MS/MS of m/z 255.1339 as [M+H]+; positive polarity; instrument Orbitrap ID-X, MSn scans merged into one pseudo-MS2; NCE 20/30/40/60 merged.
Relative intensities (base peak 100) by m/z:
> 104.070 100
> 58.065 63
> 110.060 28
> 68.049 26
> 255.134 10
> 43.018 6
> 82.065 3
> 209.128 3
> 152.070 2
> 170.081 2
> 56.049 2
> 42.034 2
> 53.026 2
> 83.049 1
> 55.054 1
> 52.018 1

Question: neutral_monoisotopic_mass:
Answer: 254.1267
Question: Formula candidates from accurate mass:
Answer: C12H18N2O4 (-0.1 ppm), C10H20F2N2OS (+0.7 ppm), C12H24ClFS (-2.0 ppm), C7H19ClN6O2 (+3.2 ppm); 5 CHNOPSFCl formulas within 5 ppm
Question: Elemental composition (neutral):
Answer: C12H18N2O4
Question: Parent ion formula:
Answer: C12H19N2O4+
Question: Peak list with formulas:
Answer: 209.128 C11H17N2O2+; 110.060 C6H8NO+; 104.070 C4H10NO2+; 82.065 C5H8N+; 68.049 C4H6N+; 58.065 C3H8N+; 43.018 C2H3O+
Question: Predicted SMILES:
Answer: Cc1noc(C)c1CCC(=O)N(C)C(C)C(=O)O
